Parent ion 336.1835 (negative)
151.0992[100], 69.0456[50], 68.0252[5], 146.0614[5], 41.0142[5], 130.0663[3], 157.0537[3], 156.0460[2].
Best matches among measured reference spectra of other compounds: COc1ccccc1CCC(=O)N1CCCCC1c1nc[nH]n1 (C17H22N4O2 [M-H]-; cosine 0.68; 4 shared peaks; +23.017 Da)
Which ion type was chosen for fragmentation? [M-H]-
Molecular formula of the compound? C19H23N5O
Note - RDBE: 11
Name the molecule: 1-[2-(4-ETHYL-4H-1,2,4-TRIAZOL-3-YL)PIPERIDIN-1-YL]-2-(1H-INDOL-3-YL)ETHAN-1-ONE
SMILES: N1(C(=O)Cc2c[nH]c3ccccc23)CCCCC1c1nncn1CC
MS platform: Orbitrap ID-X
Collision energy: 60% (normalized)
